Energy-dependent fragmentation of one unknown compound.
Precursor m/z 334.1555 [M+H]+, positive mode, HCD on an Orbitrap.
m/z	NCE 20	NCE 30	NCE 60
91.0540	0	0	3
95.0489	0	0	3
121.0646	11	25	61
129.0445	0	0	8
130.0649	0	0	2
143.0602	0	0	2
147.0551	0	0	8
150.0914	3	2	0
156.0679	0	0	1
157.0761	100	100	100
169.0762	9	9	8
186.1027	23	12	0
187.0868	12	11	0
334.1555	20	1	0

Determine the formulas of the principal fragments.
186.1027 C11H12N3+; 157.0761 C10H9N2+; 121.0646 C8H9O+
Determine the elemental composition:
C20H19N3O2
Which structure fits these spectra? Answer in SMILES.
COc1ccc(CC(=O)N2CC(c3cnc4ccccc4n3)C2)cc1
